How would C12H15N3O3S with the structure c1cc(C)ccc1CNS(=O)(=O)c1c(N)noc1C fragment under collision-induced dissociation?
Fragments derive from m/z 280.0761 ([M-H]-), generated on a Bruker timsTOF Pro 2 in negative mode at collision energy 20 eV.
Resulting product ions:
| MZ | Abund |
| :--- | :--- |
| 64.971 | 0.05 |
| 97.041 | 0.12 |
| 111.020 | 0.03 |
| 145.077 | 0.15 |
| 161.003 | 1.00 |
| 184.044 | 0.21 |
| 280.077 | 0.42 |
Ion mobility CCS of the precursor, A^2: 164.4
